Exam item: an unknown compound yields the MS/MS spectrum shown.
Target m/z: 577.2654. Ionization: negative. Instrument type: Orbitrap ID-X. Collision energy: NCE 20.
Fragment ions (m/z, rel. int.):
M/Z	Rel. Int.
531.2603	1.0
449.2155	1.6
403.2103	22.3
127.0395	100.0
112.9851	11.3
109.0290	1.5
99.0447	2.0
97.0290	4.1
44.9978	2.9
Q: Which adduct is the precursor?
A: [M+HCOO]-
Q: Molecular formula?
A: C29H40O9
Q: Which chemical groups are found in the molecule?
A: lactone; aldehyde; alcohol; steroid-type tetracycle
Q: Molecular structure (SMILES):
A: CC1CC(O)C2(O)OC3CC4(C=O)C(CCC5C4CCC4(C)C(C6=CC(=O)OC6)CCC54O)CC3OC2O1
Q: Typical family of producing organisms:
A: Apocynaceae
